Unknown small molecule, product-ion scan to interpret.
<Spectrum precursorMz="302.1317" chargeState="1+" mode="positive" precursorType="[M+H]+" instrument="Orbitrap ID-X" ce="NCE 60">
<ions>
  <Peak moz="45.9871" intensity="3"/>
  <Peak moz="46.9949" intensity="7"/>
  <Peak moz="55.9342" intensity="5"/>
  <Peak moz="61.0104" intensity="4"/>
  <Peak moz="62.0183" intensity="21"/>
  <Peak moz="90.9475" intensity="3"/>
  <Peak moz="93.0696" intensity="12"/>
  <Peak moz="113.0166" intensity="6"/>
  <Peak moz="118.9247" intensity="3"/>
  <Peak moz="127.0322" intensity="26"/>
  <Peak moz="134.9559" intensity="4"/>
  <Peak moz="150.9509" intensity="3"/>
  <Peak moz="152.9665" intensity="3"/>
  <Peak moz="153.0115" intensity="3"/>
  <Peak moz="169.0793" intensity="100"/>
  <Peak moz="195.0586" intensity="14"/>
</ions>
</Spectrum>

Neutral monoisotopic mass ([M+H]+): 302.1317 - 1.0073 = 301.1244 Da
There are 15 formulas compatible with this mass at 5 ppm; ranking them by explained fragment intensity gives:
C16H19N3OS -1.5 ppm, 90%
C11H19F4N3S +2.8 ppm, 83%
C9H16FN9S +3.6 ppm, 83%
C15H21ClFNO2 -0.2 ppm, 74%
C12H22ClF2NO3 -4.0 ppm, 68%
m/z 195.0586 -> C9H11N2OS+ (from C16H19N3OS); no match within C11H19F4N3S.
Formula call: C16H19N3OS | -1.5 ppm | RDBE 9
Sub-formulas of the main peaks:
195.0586 C9H11N2OS+, loss of C7H9N
169.0793 C8H13N2S+, loss of C8H7NO
127.0322 C5H7N2S+, loss of C11H13NO
113.0166 C4H5N2S+, loss of C12H15NO
93.0696 C7H9+, loss of C9H11N3OS
Fragment-to-structure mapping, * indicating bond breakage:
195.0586 *C(=O)Nc1nc2c(s1)CC(C)CC2
169.0793 *Nc1nc2c(s1)CC(C)CC2
93.0696 *c1ccc(C)cc1
In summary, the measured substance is Cc1ccc(NC(=O)Nc2nc3c(s2)CC(C)CC3)cc1, of composition C16H19N3OS.
